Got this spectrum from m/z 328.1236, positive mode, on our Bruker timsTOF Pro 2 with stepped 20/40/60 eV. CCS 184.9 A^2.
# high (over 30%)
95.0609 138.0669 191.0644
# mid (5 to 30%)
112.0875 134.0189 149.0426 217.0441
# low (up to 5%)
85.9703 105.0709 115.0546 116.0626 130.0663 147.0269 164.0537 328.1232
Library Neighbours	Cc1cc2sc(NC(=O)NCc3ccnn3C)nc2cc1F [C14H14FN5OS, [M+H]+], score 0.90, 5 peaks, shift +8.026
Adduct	[M+H]+
Neutral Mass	327.1154
Candidate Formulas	C11H21NO10 (-0.7 ppm), C16H17N5OS (+2.9 ppm), C18H15F2N3O (-6.1 ppm), C10H22ClN5O3S (+9.6 ppm); 50 CHNOPSFCl formulas within 10 ppm
Formula	C16H17N5OS
Fragments	191.0644 C10H11N2S+, 138.0669 C6H8N3O+, 95.0609 C5H7N2+
Smiles	Cc1ccccc1-c1cnc(NC(=O)NCc2nccn2C)s1
